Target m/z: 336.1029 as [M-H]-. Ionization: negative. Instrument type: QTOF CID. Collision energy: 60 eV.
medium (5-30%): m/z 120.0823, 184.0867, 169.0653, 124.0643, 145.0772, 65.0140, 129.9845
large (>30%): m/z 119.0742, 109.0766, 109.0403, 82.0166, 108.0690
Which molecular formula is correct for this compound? C15H19N3O4S. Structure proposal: Cc1cc(C)c(C(=O)O)c(NS(=O)(=O)c2cn(C(C)C)cn2)c1. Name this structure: 2,4-dimethyl-6-[1-(propan-2-yl)-1H-imidazole-4-sulfonamido]benzoic acid.
